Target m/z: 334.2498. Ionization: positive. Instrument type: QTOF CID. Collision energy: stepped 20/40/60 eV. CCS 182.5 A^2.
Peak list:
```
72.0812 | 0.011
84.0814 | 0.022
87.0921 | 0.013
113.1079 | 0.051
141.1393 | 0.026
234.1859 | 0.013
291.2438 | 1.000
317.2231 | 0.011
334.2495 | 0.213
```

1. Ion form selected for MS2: [M+H]+
2. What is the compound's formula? C19H31N3O2
3. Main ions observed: 291.2438 C18H31N2O+, 113.1079 C6H13N2+
4. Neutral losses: CHNO (isocyanic acid) to 291.2438
5. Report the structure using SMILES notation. CC(C)(C)c1cccc(OCCCN2CCCN(C(N)=O)CC2)c1
